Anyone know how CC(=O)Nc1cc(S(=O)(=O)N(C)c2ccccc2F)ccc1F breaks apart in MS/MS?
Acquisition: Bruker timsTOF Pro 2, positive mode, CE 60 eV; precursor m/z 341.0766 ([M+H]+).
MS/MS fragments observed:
77.038   11 <C6H5+> | 124.056   100 | 125.064   38
CCS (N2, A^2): 165.9
